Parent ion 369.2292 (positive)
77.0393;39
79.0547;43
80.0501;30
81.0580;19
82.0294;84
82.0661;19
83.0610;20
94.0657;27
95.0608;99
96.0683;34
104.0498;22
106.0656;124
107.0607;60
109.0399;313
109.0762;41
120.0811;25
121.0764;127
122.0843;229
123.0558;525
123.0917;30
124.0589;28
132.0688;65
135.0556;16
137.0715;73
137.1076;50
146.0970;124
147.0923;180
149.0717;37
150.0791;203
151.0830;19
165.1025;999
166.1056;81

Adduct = [M+H]+
Candidate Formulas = C21H28N4O2 (+1.9 ppm), C17H33FO7 (+2.4 ppm), C13H33ClN8S (-4.9 ppm); 41 CHNOPSFCl formulas within 10 ppm
Formula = C21H28N4O2
Fragments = 165.1025 C9H13N2O+, 123.0558 C6H7N2O+, 109.0399 C5H5N2O+
Smiles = C1CC(N(C)C(=O)c2cn(C)nc2C(C)(C)C)C(=O)N(c2ccccc2)C1
Instrument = Bruker timsTOF Pro 2
Collision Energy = 60 eV
Ccs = 196.0
